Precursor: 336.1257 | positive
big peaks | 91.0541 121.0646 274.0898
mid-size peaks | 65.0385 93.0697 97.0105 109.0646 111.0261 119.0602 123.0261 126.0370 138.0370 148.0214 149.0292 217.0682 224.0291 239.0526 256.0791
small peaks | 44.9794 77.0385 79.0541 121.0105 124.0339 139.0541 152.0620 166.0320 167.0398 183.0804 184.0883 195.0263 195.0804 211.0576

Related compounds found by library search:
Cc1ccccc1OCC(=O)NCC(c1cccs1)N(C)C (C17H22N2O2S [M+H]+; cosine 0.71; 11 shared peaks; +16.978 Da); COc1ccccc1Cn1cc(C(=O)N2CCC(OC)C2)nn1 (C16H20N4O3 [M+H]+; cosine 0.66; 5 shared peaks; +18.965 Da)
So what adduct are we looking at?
[M+H]+
Neutral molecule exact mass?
335.1191
Formula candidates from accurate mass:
C17H21NO4S (-2.1 ppm), C15H15F2N5O2 (-2.9 ppm), C17H19ClFN3O (-4.9 ppm); 31 CHNOPSFCl formulas within 5 ppm
Determine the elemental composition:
C17H21NO4S
Major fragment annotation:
274.0898 C15H16NO2S+, 138.0370 C7H8NS+, 121.0646 C8H9O+, 111.0261 C6H7S+, 91.0541 C7H7+
Best-matching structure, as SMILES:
Cc1ccccc1OCC(=O)NCC(OCCO)c1ccsc1
Instrument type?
Orbitrap ID-X, MSn scans merged into one pseudo-MS2
Energy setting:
stepped or merged NCE 15/20/40/60
